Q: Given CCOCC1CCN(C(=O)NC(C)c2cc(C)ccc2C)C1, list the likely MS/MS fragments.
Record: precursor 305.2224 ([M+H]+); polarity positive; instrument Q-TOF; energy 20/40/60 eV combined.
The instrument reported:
m_z <- c(79.054, 84.081, 91.055, 105.071, 112.076, 115.055, 117.071, 118.078, 128.071, 130.123, 131.086, 133.102, 156.103, 173.129, 199.144, 305.222)
intensity <- c(4, 19, 14, 28, 6, 9, 10, 8, 4, 70, 16, 100, 46, 15, 4, 19)
